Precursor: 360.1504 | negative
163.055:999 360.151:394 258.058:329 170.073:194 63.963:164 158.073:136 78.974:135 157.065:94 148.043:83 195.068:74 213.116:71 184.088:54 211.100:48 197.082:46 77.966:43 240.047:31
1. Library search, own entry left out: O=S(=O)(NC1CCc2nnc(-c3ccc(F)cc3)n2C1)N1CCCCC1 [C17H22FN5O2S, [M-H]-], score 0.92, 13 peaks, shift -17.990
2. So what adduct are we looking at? [M-H]-
3. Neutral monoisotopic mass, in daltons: 361.1572
4. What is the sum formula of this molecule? C17H23N5O2S
5. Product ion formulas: 170.073 C10H8N3-; 163.055 C5H11N2O2S-; 63.963 O2S-
6. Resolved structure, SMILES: O=S(=O)(NC1CCc2nnc(-c3ccccc3)n2C1)N1CCCCC1
7. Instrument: Bruker timsTOF Pro 2
8. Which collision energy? 40 eV
9. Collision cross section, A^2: 186.5
